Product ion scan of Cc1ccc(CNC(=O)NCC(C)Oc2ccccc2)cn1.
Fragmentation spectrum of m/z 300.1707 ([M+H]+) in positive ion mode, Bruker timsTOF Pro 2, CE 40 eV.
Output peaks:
Minor, ≤ 5 % | 94.065	123.092	135.056	164.082
Intermediate, 5–30 % | 106.065	107.073	121.076
Dominant, > 30 % | 149.072
Collision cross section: 164.7
